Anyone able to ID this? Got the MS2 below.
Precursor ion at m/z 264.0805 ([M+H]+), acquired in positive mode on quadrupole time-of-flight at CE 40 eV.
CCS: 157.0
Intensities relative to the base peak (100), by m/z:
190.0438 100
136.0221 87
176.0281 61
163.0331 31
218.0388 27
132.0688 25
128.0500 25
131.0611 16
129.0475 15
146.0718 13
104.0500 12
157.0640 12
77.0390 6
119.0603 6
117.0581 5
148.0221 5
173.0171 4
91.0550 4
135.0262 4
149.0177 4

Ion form [M+H]+; neutral M computed as 264.0805 - 1.0073 = 263.0732.
Neutral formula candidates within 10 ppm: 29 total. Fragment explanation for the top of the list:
C6H12F3N3O5 +1.2 ppm, 64%
C12H13N3O2S +1.4 ppm, 100%
C7H13F4N3OS +6.4 ppm, 68%
C5H16ClFN5O2P +6.9 ppm, 69%
C12H10FN3O3 +9.9 ppm, 67%
Scoring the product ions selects C12H13N3O2S (mass error +1.4 ppm, RDBE 8).
Going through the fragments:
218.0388 C10H8N3OS+, loss of ethanol (C2H6O)
190.0438 C9H8N3S+, loss of C3H6O2 (methyl acetate or propionic acid)
176.0281 C8H6N3S+, loss of C4H8O2
173.0171 C9H5N2S+, loss of C3H9NO2
146.0718 C8H8N3+, loss of C4H6O2S
77.0390 C6H5+, loss of C6H9N3O2S; phenyl
Product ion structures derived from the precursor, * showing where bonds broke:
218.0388 *C(=O)CSc1ncn(-c2ccccc2)n1
190.0438 *CSc1ncn(-c2ccccc2)n1
176.0281 *Sc1ncn(-c2ccccc2)n1
146.0718 *c1ncn(-c2ccccc2)n1
Solution: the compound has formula C12H13N3O2S and SMILES CCOC(=O)CSc1ncn(-c2ccccc2)n1.
